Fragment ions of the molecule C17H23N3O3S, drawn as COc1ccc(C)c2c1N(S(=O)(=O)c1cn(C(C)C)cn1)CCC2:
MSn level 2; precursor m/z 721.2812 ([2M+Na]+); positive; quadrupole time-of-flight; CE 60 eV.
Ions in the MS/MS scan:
large [> 30 %] | 133.0742 [C6H10N2Na+]
medium [5–30 %] | 176.1078 [C11H14NO+] 184.0742 197.0368 198.0892 [C11H13NNaO+]
